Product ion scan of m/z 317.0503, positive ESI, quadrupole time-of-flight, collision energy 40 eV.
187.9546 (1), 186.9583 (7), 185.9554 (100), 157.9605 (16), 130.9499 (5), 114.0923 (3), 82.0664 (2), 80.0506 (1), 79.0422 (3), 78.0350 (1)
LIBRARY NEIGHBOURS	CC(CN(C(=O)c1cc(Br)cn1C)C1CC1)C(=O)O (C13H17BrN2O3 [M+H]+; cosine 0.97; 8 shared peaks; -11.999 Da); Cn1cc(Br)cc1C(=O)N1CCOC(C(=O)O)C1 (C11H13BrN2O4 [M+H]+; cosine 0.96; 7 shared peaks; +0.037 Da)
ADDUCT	[M+H]+
FORMULA	C12H17BrN2O3
SMILES	C(=O)(c1cc(Br)cn1C)N1CC(OC)CC1CO
